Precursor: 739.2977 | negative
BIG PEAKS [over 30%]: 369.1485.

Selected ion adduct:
[2M-H]-
Best-fit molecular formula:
C20H22N2O5
MS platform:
Bruker timsTOF Pro 2
CE:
20 eV
Collision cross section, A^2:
261.5
